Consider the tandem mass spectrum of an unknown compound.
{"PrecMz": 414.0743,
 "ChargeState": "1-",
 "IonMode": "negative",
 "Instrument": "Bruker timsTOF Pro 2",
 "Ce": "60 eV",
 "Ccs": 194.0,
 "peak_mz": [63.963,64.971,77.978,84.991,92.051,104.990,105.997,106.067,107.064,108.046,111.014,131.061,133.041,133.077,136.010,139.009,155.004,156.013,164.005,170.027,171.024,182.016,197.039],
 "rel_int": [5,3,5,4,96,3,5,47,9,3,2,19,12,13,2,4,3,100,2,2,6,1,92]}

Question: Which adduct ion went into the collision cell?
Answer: [M-H]-
Question: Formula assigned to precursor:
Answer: C17H15F3N3O4S-
Question: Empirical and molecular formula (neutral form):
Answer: C17H16F3N3O4S
Question: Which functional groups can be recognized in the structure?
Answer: lactam; sulfonamide; benzene ring; pyridine; trifluoromethyl
Question: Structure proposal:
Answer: Cc1ccc(S(=O)(=O)NC2CCN(c3cccc(OC(F)(F)F)c3)C2=O)cn1
